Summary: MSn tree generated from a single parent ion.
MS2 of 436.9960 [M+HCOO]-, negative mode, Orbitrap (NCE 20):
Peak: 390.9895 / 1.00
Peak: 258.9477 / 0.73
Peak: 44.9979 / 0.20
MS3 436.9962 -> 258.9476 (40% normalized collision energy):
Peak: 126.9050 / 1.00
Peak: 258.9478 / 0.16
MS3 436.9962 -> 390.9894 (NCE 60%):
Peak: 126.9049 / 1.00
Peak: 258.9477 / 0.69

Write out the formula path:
C12H14IN4O6- -(CH2O2)-> C11H12IN4O4-
{"formula": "C11H13IN4O4", "name": "5-Iodotubercidin", "smiles": "Nc1ncnc2c1c(I)cn2C1OC(CO)C(O)C1O"}
